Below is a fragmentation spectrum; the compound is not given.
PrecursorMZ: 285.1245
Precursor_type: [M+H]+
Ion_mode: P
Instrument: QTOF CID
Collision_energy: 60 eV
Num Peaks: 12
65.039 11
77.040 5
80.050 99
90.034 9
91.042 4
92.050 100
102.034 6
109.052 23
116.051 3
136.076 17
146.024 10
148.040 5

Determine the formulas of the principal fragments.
148.040 C8H6NO2+; 146.024 C8H4NO2+; 136.076 C8H10NO+; 109.052 C6H7NO+; 102.034 C7H4N+; 92.050 C6H6N+; 90.034 C6H4N+; 80.050 C5H6N+
Assignment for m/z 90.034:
C6H4N+
Characteristic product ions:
77.040 = phenyl
Which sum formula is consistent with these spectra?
C16H16N2O3
Unsaturation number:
10
Compound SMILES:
COc1cc(C#N)ccc1OCCn1cccc(C)c1=O
